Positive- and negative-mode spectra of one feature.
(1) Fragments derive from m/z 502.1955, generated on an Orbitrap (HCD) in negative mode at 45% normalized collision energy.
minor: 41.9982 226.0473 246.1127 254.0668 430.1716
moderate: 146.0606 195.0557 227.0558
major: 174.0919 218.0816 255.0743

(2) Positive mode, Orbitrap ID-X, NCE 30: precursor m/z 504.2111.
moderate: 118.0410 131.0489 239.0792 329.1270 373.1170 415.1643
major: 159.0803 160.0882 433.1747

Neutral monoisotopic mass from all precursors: 503.2028 from 502.1955 as [M-H]-; 503.2038 from 504.2111 as [M+H]+.
Neutral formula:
C26H28F3N3O4
Label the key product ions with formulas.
from the [M-H]- precursor, 254.0668 C12H9F3N2O-, 246.1127 C14H16NO3-, 218.0816 C12H12NO3-, 174.0919 C11H12NO-, 146.0606 C9H8NO-
SMILES:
CCCC(Oc1cc(C)c(-n2cc(C(F)(F)F)cn2)c(C)c1)c1ccc(C(=O)NCCC(=O)O)cc1
Identify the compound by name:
glucagon receptor antagonists-4
